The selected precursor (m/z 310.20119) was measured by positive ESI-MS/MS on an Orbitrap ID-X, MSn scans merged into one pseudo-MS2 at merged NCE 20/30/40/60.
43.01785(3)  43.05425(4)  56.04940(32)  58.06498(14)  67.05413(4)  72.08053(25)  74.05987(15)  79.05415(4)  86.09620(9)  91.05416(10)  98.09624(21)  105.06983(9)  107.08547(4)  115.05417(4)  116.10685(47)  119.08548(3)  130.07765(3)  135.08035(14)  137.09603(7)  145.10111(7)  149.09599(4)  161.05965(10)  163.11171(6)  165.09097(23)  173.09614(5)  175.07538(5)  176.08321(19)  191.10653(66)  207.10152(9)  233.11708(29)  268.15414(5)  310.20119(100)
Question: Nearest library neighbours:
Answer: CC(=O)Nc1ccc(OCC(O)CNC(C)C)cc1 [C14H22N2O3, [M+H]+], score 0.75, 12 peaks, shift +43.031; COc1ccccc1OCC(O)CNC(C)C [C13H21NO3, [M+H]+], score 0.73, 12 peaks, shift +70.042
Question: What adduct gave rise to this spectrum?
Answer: [M+H]+
Question: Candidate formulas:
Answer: C17H27NO4 (-0.3 ppm), C10H27N7O2S (-2.5 ppm), C11H28N5O3P (+3.0 ppm), C18H23N5 (-4.6 ppm); 9 CHNOPSFCl formulas within 5 ppm
Question: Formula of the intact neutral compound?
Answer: C17H27NO4
Question: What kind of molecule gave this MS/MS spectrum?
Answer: Phenol esters
Question: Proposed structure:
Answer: CC(=O)Oc1c(C)cc(OCC(O)CNC(C)C)c(C)c1C
Question: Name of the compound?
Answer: Metipranolol
